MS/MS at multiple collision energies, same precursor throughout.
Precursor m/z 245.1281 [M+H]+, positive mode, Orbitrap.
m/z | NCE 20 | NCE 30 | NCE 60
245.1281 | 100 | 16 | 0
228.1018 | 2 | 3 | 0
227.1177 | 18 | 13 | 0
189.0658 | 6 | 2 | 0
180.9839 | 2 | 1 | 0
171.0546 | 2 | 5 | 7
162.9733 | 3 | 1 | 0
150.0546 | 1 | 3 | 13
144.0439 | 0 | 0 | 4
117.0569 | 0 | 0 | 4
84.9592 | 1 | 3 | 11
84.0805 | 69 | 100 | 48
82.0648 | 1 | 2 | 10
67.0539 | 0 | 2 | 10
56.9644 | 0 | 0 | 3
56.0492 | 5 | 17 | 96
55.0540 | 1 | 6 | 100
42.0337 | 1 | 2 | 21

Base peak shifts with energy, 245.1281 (C14H17N2O2+) first, then 55.0540 (C4H7+) at the top of the ramp.
{"formula": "C14H16N2O2", "smiles": "c1cc(C(=O)O)cc2c(C3CCNCC3)c[nH]c12"}
